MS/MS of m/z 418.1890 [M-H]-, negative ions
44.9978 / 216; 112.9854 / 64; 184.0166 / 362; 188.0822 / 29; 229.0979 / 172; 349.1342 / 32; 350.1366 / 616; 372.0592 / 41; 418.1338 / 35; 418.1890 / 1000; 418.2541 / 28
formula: C23H25N5O3
precursor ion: C23H24N5O3-
smiles: c1cnc(N2CCC(C(=O)Nc3cccc(-c4cc(OC)cc(OC)c4)n3)CC2)cn1
instrument: Orbitrap ID-X
collision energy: NCE 20%
